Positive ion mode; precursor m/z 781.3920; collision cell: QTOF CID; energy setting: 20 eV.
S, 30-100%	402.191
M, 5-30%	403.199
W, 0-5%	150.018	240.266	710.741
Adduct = [2M+Na]+
Neutral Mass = 379.2008
Formula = C21H25N5O2
Fragments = 402.191 C21H25N5NaO2+
Rdbe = 12
